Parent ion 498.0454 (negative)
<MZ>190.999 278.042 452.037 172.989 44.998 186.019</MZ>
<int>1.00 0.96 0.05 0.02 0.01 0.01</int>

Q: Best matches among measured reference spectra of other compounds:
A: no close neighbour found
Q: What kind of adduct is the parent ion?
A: [M+HCOO]-
Q: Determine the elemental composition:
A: C18H13F6NO4S
Q: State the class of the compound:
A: Benzene and substituted derivatives / Diphenylethers
Q: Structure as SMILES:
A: FC(F)(F)c1cccc(Oc2cccc(OS(=O)(=O)CCCC(F)(F)F)c2)c1C#N
Q: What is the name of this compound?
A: BAY 59-3074
Q: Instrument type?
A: Orbitrap ID-X
Q: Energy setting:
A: 20% (normalized)
